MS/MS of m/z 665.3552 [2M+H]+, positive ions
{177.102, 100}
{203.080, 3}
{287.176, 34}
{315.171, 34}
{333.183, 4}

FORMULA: C18H24N2O4
SMILES: c1(N2CCCC2=O)cccc(NC(=O)CC(CC)(CC)C(=O)O)c1
INSTRUMENT: Bruker timsTOF Pro 2
COLLISION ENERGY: 40 eV
CCS: 248.7
